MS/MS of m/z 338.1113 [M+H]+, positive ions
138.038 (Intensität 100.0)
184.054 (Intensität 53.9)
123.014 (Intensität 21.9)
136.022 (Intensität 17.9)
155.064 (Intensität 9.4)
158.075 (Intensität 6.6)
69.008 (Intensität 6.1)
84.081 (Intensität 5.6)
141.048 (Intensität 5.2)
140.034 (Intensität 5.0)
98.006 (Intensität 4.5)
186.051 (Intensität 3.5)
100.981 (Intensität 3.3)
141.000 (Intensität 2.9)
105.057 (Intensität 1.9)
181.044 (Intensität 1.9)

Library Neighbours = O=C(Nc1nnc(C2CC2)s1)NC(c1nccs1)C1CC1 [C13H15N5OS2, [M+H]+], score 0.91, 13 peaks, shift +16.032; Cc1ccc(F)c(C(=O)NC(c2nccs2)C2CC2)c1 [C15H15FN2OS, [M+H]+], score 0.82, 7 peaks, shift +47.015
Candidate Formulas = C7H16F4N7O2P (+0.3 ppm), C11H20FN5O2S2 (-0.7 ppm), C11H12FN9O3 (-2.0 ppm), C19H16FN3S (-2.6 ppm), C14H19N5OS2 (+2.7 ppm); 72 CHNOPSFCl formulas within 10 ppm
Formula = C14H19N5OS2
Fragments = 184.054 C7H10N3OS+, 155.064 C7H11N2S+, 138.038 C7H8NS+, 136.022 C7H6NS+, 123.014 C6H5NS+
Smiles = CCCCc1nnc(NC(=O)NC(c2nccs2)C2CC2)s1
Name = 3-(5-butyl-1,3,4-thiadiazol-2-yl)-1-[cyclopropyl(1,3-thiazol-2-yl)methyl]urea
Instrument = Bruker timsTOF Pro 2
Collision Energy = stepped 20/40/60 eV
Ccs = 181.7
